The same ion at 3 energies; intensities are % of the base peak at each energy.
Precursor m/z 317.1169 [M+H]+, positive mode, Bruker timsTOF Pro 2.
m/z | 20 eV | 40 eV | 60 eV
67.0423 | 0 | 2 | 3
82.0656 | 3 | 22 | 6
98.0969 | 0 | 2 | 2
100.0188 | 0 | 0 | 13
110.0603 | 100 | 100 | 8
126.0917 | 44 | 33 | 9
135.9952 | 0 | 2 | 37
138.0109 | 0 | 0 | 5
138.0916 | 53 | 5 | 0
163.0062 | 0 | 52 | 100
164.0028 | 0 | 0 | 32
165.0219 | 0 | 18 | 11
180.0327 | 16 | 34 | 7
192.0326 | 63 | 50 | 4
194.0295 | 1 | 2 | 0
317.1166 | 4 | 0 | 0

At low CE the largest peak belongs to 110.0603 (C6H8NO+); by high CE, 163.0062 (C8H4ClN2+) is largest.
Fragments: 192.0326 C9H7ClN3+, 180.0327 C8H7ClN3+, 165.0219 C8H6ClN2+, 163.0062 C8H4ClN2+, 138.0916 C8H12NO+, 126.0917 C7H12NO+, 110.0603 C6H8NO+, 82.0656 C5H8N+
Formula: C16H17ClN4O
Smiles: CCc1noc(CC)c1CNc1cnc2cc(Cl)ccc2n1
Name: 6-chloro-N-[(3,5-diethyl-1,2-oxazol-4-yl)methyl]quinoxalin-2-amine
